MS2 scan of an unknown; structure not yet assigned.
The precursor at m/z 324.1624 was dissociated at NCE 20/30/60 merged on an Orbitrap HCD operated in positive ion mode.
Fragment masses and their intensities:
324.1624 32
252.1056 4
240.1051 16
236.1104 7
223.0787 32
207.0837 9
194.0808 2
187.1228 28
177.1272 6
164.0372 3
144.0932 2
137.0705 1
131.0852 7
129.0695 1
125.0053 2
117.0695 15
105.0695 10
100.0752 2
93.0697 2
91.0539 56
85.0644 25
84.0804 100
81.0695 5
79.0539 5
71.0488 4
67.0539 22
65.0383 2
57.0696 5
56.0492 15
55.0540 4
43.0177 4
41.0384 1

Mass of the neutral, [M+H]+ basis: 324.1624 - 1.0073 = 323.1551 Da
Accurate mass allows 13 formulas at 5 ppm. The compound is C17H25NO3S (-1.2 ppm, 6 rings plus double bonds).
Fragment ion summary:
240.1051 C12H18NO2S+, loss of C5H8O
223.0787 C12H15O2S+, loss of C5H11NO
117.0695 C9H9+, loss of C8H17NO3S
105.0695 C8H9+, loss of C9H17NO3S
91.0539 C7H7+, loss of C10H19NO3S; benzyl/tropylium
85.0644 C5H9O+, loss of C12H17NO2S
84.0804 C5H10N+, loss of C12H16O3S
67.0539 C5H7+, loss of C12H19NO3S
56.0492 C3H6N+, loss of C14H20O3S
Fragment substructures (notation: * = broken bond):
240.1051 *NS(=O)(=O)c1ccc(C2CCCCC2)cc1
223.0787 *S(=O)(=O)c1ccc(C2CCCCC2)cc1
85.0644 *CC1CCCO1
67.0539 *CCCCC*
Name: 4-cyclohexyl-N-(tetrahydro-2-furanylmethyl)benzenesulfonamide; Formula: C17H25NO3S; SMILES: O=S(=O)(NCC1CCCO1)c1ccc(C2CCCCC2)cc1
